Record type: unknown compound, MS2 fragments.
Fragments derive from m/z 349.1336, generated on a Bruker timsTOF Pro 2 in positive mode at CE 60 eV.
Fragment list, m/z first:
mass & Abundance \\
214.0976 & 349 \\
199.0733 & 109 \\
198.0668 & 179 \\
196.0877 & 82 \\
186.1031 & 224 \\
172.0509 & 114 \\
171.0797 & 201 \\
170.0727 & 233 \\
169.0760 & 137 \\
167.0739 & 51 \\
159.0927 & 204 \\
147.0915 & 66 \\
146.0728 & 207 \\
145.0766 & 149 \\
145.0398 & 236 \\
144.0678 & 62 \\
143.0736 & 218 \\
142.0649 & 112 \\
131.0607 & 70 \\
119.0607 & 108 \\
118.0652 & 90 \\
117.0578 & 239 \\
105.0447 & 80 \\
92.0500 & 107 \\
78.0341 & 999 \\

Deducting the [M+H]+ adduct from the precursor gives 349.1336 - 1.0073 = 348.1263 Da.
Accurate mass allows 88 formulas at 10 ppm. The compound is C16H20N4O3S (+2.0 ppm, 9 rings plus double bonds).
My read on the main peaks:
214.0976 C12H12N3O+, loss of C4H9NO2S
186.1031 C11H12N3+, loss of C5H9NO3S
170.0727 C10H8N3+, loss of C6H13NO3S
145.0398 C8H5N2O+, loss of C8H16N2O2S
78.0341 C5H4N+, loss of C11H17N3O3S
Observed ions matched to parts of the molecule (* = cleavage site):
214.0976 *C(=O)c1cnn(-c2ccccn2)c1C(C)C
186.1031 *c1cnn(-c2ccccn2)c1C(C)C
78.0341 *c1ccccn1
Our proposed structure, O=S1(=O)CCC(NC(=O)c2cnn(-c3ccccn3)c2C(C)C)C1, matches the formula C16H20N4O3S.
